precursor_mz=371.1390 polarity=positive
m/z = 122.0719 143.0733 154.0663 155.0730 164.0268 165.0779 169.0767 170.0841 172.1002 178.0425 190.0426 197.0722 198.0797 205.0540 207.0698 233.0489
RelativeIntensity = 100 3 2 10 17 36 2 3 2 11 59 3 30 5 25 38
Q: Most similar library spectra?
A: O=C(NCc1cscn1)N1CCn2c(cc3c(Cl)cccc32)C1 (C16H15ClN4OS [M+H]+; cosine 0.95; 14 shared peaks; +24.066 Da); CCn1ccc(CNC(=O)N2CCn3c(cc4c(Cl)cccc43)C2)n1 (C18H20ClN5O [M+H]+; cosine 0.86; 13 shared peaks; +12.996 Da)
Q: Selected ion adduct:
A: [M+H]+
Q: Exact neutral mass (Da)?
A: 370.1309
Q: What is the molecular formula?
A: C18H19ClN6O
Q: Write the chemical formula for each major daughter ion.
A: 233.0489 C12H10ClN2O+; 207.0698 C11H12ClN2+; 190.0426 C11H9ClN+; 178.0425 C10H9ClN+; 165.0779 C7H9N4O+; 164.0268 C9H7ClN+; 155.0730 C11H9N+; 122.0719 C6H8N3+
Q: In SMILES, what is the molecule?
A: O=C(NCc1nc(C2CC2)n[nH]1)N1CCn2c(cc3c(Cl)cccc32)C1
Q: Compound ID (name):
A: 9-chloro-N-[(3-cyclopropyl-1H-1,2,4-triazol-5-yl)methyl]-1H,2H,3H,4H-pyrazino[1,2-a]indole-2-carboxamide
Q: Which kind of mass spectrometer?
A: Bruker timsTOF Pro 2
Q: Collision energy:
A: 40 eV
Q: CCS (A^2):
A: 186.3
